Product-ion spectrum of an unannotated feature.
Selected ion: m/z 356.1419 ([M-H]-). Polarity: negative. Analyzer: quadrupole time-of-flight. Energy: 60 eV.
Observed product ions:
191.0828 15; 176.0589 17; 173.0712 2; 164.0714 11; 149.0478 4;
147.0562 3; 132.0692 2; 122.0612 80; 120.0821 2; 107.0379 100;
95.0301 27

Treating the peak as [M-H]- leaves a neutral of 356.1419 + 1.0073 = 357.1492 Da.
Mass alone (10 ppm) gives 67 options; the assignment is C19H20FN3O3, error +0.9 ppm, RDBE 11.
Here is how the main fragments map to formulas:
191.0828 C10H11N2O2-, loss of C9H8FNO
176.0589 C9H8N2O2-, loss of C10H11FNO
164.0714 C9H10NO2-, loss of C10H9FN2O
149.0478 C8H7NO2-, loss of C11H12FN2O
147.0562 C8H7N2O-, loss of C11H12FNO2
122.0612 C7H8NO-, loss of C12H11FN2O2
107.0379 C6H5NO-, loss of C13H14FN2O2
95.0301 C6H4F-, loss of C13H15N3O3
Conclusion: 5-ethyl-3-[4-(4-fluorobenzoyl)piperazine-1-carbonyl]-1,2-dihydropyridin-2-one, C19H20FN3O3, CCc1c[nH]c(=O)c(C(=O)N2CCN(C(=O)c3ccc(F)cc3)CC2)c1.
